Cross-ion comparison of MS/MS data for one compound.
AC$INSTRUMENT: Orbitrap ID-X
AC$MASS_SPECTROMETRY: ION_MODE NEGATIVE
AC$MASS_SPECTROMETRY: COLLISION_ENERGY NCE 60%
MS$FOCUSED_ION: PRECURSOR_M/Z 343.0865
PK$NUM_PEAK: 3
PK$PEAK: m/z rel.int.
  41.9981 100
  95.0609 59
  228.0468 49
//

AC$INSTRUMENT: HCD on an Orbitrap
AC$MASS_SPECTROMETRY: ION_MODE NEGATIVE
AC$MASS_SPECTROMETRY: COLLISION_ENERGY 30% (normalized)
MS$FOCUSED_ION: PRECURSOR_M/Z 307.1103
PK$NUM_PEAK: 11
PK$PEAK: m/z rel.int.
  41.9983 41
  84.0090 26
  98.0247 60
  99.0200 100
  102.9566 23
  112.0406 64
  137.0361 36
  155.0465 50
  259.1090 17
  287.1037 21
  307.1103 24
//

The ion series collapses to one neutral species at 308.1171 from 343.0865 as [M+Cl]-, 308.1176 from 307.1103 as [M-H]-.
Formula	C15H17FN2O4
Fragments	from the [M+Cl]- precursor, 95.0609 C5H7N2-; 41.9981 CNO-
Smiles	COC(CNC(=O)CN1C(=O)CCC1=O)c1cccc(F)c1
